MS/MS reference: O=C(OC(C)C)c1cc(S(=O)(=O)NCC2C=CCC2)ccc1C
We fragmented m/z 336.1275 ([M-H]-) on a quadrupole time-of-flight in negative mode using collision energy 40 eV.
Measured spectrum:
Short at m/z 250.0901, 336.1285, 64.9689.
Medium at m/z 134.0373, 256.0669.
Tall at m/z 241.0535, 177.0919, 160.0433.
